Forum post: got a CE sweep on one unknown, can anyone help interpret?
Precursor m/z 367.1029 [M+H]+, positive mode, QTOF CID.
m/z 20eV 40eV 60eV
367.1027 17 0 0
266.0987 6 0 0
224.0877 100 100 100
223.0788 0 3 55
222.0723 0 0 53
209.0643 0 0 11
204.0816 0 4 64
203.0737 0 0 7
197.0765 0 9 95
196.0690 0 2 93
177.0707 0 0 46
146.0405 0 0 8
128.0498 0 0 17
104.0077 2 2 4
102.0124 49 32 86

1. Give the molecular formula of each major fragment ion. 224.0877 C15H11FN+; 223.0788 C15H10FN+; 222.0723 C15H9FN+; 209.0643 C14H8FN+; 128.0498 C9H6N+; 102.0124 C2H4N3S+
2. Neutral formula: C19H15FN4OS
3. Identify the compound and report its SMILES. O=C(CCc1c(-c2ccccc2)[nH]c2ccc(F)cc12)Nc1nncs1
